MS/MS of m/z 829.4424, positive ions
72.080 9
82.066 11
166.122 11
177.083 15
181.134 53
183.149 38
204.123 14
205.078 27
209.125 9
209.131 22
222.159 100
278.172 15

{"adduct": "[2M+H]+", "formula": "C21H27FN6O2", "rdbe": "11", "smiles": "Cc1nnnn1C(Cc1ccc(F)cc1)C(=O)N1CCC(C(=O)N2CCCC2)CC1", "instrument": "Bruker timsTOF Pro 2", "collision_energy": "60 eV", "ccs": "284.0"}
